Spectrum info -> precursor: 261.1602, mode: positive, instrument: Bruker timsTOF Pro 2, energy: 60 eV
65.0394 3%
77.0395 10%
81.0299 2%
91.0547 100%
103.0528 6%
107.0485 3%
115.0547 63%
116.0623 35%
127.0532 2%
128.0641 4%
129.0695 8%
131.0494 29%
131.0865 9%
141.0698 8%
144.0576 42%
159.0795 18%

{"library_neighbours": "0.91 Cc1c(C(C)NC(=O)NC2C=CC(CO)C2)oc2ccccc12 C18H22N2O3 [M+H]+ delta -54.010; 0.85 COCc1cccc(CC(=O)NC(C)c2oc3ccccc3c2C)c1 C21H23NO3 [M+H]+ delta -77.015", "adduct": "[M+H]+", "neutral_mass": "260.1525", "candidate_formulas": "C15H20N2O2 (+1.7 ppm), C12H21FN2O3 (-2.7 ppm), C13H25O3P (-4.6 ppm), C10H21ClN6 (+5.0 ppm), C14H25ClO2 (-5.3 ppm); 8 CHNOPSFCl formulas within 10 ppm", "formula": "C15H20N2O2", "precursor_ion": "C15H21N2O2+", "fragments": "144.0576 C10H8O+, 115.0547 C9H7+, 91.0547 C7H7+", "smiles": "Cc1c(C(C)NC(=O)CN(C)C)oc2ccccc12", "name": "2-(dimethylamino)-N-[(1S)-1-(3-methyl-1-benzofuran-2-yl)ethyl]acetamide"}
